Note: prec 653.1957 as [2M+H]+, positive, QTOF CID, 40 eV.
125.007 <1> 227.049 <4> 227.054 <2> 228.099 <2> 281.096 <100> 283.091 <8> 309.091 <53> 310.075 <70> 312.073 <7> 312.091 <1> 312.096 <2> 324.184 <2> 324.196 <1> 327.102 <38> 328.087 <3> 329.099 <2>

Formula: C14H18N2O5S
Fragments: 310.075 C14H16NO5S+; 309.091 C14H17N2O4S+
Smiles: Cc1ccc(S(=O)(=O)N2CCCC(C(=O)O)C2)cc1C(N)=O
